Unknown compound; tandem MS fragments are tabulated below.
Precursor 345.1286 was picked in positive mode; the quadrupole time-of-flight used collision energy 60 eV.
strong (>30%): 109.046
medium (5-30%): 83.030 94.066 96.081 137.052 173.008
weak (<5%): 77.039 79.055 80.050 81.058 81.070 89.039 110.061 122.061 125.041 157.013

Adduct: [M+H]+
Formula: C15H21FN2O4S
Groups: amide, alcohol, sulfonamide, benzene ring, piperidine, aryl fluoride
Smiles: C(C(=O)NC)C1(O)CCCN(S(=O)(=O)c2c(C)cccc2F)C1
